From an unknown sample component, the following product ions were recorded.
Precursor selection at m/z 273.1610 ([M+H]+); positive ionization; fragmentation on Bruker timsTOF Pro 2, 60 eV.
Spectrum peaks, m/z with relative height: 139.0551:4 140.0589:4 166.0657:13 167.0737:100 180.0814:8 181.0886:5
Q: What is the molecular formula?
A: C16H20N2O2
Q: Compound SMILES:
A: Cc1ccc(C(NCC(O)CO)c2ccccn2)cc1
